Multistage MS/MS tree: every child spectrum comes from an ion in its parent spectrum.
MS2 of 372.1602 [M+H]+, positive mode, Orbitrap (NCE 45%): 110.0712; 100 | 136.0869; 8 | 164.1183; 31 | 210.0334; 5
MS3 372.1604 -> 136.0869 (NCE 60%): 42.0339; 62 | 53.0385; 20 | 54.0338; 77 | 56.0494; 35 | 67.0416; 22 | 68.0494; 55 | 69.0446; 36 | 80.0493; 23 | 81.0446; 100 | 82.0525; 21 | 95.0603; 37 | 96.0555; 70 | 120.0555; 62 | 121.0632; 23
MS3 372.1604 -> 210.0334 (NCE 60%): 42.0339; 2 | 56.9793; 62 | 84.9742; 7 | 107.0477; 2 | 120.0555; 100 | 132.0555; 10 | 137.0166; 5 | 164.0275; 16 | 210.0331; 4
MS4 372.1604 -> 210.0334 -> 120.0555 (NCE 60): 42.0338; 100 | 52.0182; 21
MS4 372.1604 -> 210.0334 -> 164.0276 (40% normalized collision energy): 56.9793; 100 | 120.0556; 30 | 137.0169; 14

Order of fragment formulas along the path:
C17H22N7OS+ -(C10H12N4OS)-> C7H10N3+
Question: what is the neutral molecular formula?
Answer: C17H21N7OS
Question: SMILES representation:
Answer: Cn1cc(-c2nc(C(=O)NC3CCN(c4nccn4C)CC3)cs2)cn1
